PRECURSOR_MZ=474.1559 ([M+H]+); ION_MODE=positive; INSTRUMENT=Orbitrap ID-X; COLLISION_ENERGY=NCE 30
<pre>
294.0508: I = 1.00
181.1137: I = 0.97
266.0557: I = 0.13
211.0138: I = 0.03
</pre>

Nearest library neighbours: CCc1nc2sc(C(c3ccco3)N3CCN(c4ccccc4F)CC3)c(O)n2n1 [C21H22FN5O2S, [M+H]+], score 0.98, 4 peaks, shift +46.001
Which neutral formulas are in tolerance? C17H32NO10PS (+0.4 ppm), C19H27F4NO6S (-1.9 ppm), C23H22F3N5OS (-2.3 ppm), C16H27F3N5O4PS (+2.7 ppm), C16H28F5NO7S (-4.3 ppm); 146 CHNOPSFCl formulas within 5 ppm
Neutral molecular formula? C23H22F3N5OS
Identify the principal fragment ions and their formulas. 294.0508 C13H10F2N3OS+, 266.0557 C12H10F2N3S+, 181.1137 C10H14FN2+
What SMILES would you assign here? CCc1nc2sc(C(c3ccc(F)c(F)c3)N3CCN(c4ccc(F)cc4)CC3)c(O)n2n1
